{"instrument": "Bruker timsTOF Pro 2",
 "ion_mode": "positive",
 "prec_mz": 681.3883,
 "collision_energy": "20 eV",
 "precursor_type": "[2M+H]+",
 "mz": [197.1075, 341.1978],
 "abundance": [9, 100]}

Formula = C19H24N4O2
Fragments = 341.1978 C19H25N4O2+; 197.1075 C13H13N2+
Smiles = O=C(NCc1ccc(-n2ccc(C3CC3)n2)cc1)N1CCCC1CO
Name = N-{[4-(3-cyclopropyl-1H-pyrazol-1-yl)phenyl]methyl}-2-(hydroxymethyl)pyrrolidine-1-carboxamide
